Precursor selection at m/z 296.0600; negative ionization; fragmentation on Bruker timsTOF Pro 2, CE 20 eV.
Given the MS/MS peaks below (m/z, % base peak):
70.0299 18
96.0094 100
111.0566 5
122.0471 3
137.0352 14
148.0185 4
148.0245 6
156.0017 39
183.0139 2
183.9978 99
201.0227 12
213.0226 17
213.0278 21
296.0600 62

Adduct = [M-H]-
Formula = C13H13ClFN3O2
Smiles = Cc1cc(CNC(=O)NCc2ccc(F)c(Cl)c2)on1
